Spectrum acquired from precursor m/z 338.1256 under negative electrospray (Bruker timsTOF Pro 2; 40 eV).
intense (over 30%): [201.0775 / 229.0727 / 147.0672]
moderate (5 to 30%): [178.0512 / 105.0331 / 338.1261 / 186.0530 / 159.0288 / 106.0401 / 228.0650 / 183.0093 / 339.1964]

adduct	[M-H]-
formula	C17H17N5O3
groups	amide; lactam; pyridine; furan; pyrazole
smiles	Cc1n[nH]c2ncc(NC(=O)C3CC(=O)N(Cc4ccco4)C3)cc12
